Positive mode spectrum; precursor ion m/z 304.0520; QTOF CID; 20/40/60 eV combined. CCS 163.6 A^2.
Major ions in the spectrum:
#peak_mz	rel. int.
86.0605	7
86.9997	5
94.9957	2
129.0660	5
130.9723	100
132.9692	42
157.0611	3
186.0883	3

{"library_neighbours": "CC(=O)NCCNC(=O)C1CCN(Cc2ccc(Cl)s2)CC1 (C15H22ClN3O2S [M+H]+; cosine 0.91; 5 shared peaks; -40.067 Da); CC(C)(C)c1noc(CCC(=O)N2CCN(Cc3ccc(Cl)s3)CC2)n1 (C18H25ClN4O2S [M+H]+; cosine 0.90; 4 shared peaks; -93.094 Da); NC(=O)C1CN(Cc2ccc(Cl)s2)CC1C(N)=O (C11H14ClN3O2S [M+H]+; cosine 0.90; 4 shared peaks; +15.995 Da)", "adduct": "[M+H]+", "formula": "C11H14ClN3O3S", "name": "N4-[(5-chlorothiophen-2-yl)methyl]morpholine-2,4-dicarboxamide", "smiles": "NC(=O)C1CN(C(=O)NCc2ccc(Cl)s2)CCO1"}
